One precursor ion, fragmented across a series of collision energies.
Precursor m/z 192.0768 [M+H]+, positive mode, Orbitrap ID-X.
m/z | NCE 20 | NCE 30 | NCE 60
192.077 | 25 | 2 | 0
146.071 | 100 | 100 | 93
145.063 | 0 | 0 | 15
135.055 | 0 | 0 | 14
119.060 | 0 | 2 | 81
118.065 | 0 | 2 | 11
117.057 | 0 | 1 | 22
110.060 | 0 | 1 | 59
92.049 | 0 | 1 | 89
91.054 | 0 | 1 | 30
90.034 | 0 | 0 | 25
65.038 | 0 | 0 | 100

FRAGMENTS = 146.071 C8H8N3+; 145.063 C8H7N3+
FORMULA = C9H9N3O2
SMILES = Cc1cnc2c(cnn2CC(=O)O)c1
